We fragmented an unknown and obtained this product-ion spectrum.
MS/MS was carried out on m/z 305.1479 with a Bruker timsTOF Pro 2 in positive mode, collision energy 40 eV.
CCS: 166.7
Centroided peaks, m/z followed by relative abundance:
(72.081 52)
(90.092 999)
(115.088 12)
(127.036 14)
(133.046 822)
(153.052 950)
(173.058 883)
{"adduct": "[M+H]+", "neutral_mass": "304.1399", "formula": "C14H19F3N2O2", "rdbe": "5", "groups": "alcohol; urea; benzene ring; trifluoromethyl", "smiles": "CCC(CO)NC(=O)NC(C)c1ccc(C(F)(F)F)cc1", "name": "3-(1-hydroxybutan-2-yl)-1-[(1R)-1-[4-(trifluoromethyl)phenyl]ethyl]urea"}
